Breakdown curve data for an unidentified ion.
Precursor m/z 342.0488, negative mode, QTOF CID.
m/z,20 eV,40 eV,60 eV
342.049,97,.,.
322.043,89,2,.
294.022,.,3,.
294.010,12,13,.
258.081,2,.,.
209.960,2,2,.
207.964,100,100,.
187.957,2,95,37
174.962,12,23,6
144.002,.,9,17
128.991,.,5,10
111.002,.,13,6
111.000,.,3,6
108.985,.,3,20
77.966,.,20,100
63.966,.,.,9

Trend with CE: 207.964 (C6H4ClFNO2S-) dominant early, 77.966 (NO2S-) dominant late.
{"adduct": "[M-H]-", "fragments": "322.043 C14H13ClN3O2S-; 294.010 C12H9ClN3O2S-; 207.964 C6H4ClFNO2S-; 187.957 C6H3ClNO2S-; 174.962 C6H4ClO2S-; 128.991 C6H3ClF-; 108.985 C6H2Cl-; 77.966 NO2S-", "formula": "C14H15ClFN3O2S", "smiles": "O=S(=O)(NCc1cnn2c1CCCC2)c1ccc(Cl)cc1F"}
